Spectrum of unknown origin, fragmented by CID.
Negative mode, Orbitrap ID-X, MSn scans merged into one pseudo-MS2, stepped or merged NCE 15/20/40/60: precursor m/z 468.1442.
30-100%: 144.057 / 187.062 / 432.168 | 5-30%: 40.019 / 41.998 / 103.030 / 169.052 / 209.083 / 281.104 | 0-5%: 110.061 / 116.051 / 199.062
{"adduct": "[M+Cl]-", "formula": "C23H23N5O4", "name": "N-[(2H-1,3-BENZODIOXOL-5-YL)METHYL]-1-[5-(PYRIDIN-4-YL)-1H-PYRAZOLE-3-CARBONYL]PIPERIDINE-3-CARBOXAMIDE", "smiles": "O=C(NCc1ccc2c(c1)OCO2)C1CCCN(C(=O)c2cc(-c3ccncc3)n[nH]2)C1"}
